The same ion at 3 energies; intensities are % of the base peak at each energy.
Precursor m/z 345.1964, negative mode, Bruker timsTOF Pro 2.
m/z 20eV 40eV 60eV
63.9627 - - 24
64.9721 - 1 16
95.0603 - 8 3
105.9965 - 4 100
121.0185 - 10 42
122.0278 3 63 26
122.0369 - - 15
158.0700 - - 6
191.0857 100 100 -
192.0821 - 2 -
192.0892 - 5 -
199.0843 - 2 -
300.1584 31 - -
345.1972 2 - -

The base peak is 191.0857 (C7H15N2O2S-) when the collision energy is low and 105.9965 (C2H4NO2S-) when it is high.
Adduct: [M-H]-
Fragments: 191.0857 C7H15N2O2S-, 122.0278 C3H8NO2S-, 105.9965 C2H4NO2S-, 64.9721 HO2S-, 63.9627 O2S-
Formula: C15H30N4O3S
Smiles: CC(C)NS(=O)(=O)C1CCN(C(=O)NC2CCC(N(C)C)C2)C1
Name: N-[3-(dimethylamino)cyclopentyl]-3-[(propan-2-yl)sulfamoyl]pyrrolidine-1-carboxamide
